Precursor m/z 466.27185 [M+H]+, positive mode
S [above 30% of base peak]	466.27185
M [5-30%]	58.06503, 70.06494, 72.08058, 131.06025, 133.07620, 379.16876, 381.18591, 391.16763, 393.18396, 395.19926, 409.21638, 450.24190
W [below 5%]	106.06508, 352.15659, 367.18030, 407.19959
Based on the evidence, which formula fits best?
C28H31N7
Which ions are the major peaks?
450.24190 C27H28N7+, 409.21638 C25H25N6+, 395.19926 C24H23N6+, 393.18396 C24H21N6+, 391.16763 C24H19N6+
Assign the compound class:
Phenylbenzimidazoles
Can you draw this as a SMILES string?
Cc1cc(N(C)C)ccc1-c1nc2ccc(-c3nc4ccc(N5CCN(C)CC5)cc4[nH]3)cc2[nH]1
Identify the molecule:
Methylproamine
Instrument:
Orbitrap ID-X
Energy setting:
NCE 20/60/75 merged
